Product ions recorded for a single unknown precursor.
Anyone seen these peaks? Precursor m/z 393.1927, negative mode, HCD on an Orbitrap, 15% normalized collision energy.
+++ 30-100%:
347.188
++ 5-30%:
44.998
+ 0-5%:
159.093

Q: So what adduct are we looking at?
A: [M+HCOO]-
Q: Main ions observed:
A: 347.188 C21H23N4O-, 159.093 C10H11N2-
Q: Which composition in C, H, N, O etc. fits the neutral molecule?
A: C21H24N4O
Q: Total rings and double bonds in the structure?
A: 12
Q: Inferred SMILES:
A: Cc1ccc(NC(=O)N2CC(n3c(C(C)C)nc4ccccc43)C2)cc1
